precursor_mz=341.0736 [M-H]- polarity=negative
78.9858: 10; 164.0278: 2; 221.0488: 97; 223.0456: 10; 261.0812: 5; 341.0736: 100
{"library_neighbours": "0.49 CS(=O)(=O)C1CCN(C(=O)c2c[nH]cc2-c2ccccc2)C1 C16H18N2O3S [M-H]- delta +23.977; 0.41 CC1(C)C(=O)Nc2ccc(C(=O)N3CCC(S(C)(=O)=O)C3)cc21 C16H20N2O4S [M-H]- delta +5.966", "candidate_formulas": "C8H10F4N8O3 (-0.9 ppm), C15H19ClN2O3S (+1.1 ppm), C11H17F6O3P (-3.1 ppm), C12H19FO8S (+7.0 ppm); 103 CHNOPSFCl formulas within 10 ppm", "formula": "C15H19ClN2O3S", "fragments": "261.0812 C14H14ClN2O-, 221.0488 C11H10ClN2O-, 78.9858 CH3O2S-", "smiles": "CC(CS(C)(=O)=O)N(C)C(=O)Cc1c[nH]c2cc(Cl)ccc12", "instrument": "Bruker timsTOF Pro 2", "collision_energy": "20 eV", "ccs": "171.5"}
